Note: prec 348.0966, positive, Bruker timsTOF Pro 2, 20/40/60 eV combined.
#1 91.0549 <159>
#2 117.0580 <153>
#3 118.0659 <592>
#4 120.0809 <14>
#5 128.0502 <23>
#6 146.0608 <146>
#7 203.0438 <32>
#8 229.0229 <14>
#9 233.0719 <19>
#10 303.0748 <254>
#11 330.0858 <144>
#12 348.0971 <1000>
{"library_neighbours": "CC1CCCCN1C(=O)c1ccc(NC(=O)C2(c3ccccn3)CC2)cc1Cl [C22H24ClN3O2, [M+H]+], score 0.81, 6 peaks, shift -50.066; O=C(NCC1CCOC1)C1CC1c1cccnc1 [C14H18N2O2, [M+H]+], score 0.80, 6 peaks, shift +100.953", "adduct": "[M+H]+", "neutral_mass": "347.0882", "formula": "C17H12F3N3O2", "precursor_ion": "C17H13F3N3O2+", "groups": "amide, benzene ring, pyridine, trifluoromethyl", "smiles": "O=C(Nc1cccc2oc(C(F)(F)F)nc12)C1CC1c1cccnc1"}
